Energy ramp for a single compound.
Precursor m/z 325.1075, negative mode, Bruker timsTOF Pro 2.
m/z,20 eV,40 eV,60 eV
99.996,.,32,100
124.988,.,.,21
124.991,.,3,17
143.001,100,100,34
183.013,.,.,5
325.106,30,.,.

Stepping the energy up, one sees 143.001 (C5H4ClN2O-) lose its lead to 99.996 (C4H3ClN-).
Adduct	[M-H]-
Formula	C14H19ClN4O3
Smiles	N(CCC(=O)N1CCN(C(C)=O)CC1)C(=O)c1cc(Cl)c[nH]1
